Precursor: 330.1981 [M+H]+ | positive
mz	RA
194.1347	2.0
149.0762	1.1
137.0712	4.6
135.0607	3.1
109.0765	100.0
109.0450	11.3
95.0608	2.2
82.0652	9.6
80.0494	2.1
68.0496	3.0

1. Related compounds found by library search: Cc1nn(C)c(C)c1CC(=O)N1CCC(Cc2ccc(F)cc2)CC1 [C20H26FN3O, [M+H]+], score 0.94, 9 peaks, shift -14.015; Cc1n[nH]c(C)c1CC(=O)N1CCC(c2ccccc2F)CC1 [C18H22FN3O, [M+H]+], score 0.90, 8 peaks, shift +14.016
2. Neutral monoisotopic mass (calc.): 329.1903
3. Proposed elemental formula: C19H24FN3O
4. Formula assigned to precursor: C19H25FN3O+
5. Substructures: amide; benzene ring; piperidine; pyrazole; aryl fluoride
6. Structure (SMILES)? Cc1c(CC(=O)N2CCC(Cc3cccc(F)c3)CC2)cnn1C
7. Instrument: Bruker timsTOF Pro 2
8. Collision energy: 60 eV
9. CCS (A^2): 185.1
